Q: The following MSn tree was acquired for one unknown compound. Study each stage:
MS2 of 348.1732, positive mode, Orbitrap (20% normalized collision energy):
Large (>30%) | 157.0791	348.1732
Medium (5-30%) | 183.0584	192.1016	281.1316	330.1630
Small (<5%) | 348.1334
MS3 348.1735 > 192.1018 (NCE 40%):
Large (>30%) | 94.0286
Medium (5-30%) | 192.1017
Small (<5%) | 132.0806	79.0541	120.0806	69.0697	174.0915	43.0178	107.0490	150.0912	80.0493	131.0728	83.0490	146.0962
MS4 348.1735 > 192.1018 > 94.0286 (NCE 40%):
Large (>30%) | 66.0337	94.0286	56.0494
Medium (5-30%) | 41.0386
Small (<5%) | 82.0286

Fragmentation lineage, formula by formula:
C18H26N3O2S+ -(C7H12N2S)-> C11H14NO2+
ADDUCT: [M+H]+
FORMULA: C18H25N3O2S
SMILES: CC(C)(C)c1csc(NC(=O)CC2(n3cccc3)CCOCC2)n1
